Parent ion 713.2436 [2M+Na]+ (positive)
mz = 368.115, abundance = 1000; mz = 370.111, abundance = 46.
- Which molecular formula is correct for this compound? C16H19N5O2S
- Assign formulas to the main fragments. 368.115 C16H19N5NaO2S+
- Which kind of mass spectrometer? Bruker timsTOF Pro 2
- CE: 40 eV
- CCS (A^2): 250.1
